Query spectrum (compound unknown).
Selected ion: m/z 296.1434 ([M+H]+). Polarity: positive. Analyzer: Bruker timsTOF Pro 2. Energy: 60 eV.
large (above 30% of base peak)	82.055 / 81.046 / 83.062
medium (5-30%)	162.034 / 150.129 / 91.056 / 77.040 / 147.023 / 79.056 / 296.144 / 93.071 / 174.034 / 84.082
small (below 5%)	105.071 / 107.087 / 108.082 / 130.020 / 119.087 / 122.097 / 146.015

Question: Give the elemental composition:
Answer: C14H21N3O2S
Question: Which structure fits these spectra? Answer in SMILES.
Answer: Cn1cnc(S(=O)(=O)N2CC3C4CCC(C4)C3(C)C2)c1
